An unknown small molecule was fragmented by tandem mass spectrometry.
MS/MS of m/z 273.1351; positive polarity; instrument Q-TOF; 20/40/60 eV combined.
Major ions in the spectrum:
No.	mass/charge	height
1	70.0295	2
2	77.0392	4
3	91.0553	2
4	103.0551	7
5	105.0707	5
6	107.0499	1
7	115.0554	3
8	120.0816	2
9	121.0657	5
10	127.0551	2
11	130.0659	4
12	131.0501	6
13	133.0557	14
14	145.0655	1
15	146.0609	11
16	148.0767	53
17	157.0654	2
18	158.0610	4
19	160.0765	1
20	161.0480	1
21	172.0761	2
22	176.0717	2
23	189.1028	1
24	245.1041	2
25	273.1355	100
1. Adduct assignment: [M+H]+
2. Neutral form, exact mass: 272.1273
3. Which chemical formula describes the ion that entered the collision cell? C14H17N4O2+
4. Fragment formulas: 148.0767 C9H10NO+, 146.0609 C9H8NO+, 131.0501 C9H7O+, 121.0657 C8H9O+, 103.0551 C8H7+
5. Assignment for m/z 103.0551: C8H7+
6. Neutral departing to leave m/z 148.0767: C5H7N3O
7. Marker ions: 91.0553 = benzyl/tropylium, 77.0392 = phenyl
8. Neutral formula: C14H16N4O2
9. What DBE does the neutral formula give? 9
10. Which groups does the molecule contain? amide; phenol; benzene ring
11. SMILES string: CCn1nncc1C(=O)N1CCc2ccc(O)cc2C1
12. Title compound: 2-(1-ethyl-1H-1,2,3-triazole-5-carbonyl)-1,2,3,4-tetrahydroisoquinolin-7-ol
